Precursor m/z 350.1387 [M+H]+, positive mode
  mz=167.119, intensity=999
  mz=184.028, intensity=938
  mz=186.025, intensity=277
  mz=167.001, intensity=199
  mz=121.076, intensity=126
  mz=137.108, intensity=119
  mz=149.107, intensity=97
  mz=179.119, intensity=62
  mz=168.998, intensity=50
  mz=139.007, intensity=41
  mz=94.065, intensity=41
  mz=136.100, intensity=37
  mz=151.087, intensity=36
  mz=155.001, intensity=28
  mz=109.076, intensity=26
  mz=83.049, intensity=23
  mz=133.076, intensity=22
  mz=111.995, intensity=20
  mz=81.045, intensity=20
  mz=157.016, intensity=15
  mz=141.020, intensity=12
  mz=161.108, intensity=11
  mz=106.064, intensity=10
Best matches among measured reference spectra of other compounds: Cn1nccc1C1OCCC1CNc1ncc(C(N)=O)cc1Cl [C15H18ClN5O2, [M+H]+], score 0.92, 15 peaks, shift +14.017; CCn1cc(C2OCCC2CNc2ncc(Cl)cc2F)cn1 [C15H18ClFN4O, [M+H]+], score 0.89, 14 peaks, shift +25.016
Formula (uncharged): C16H20ClN5O2
Assign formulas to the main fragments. 184.028 C7H7ClN3O+; 167.119 C9H15N2O+; 167.001 C7H4ClN2O+
Rings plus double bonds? 9
Please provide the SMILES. CCn1nccc1C1OCCC1CNc1ncc(C(N)=O)cc1Cl
Which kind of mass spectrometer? Bruker timsTOF Pro 2
Energy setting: 40 eV
CCS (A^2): 169.2
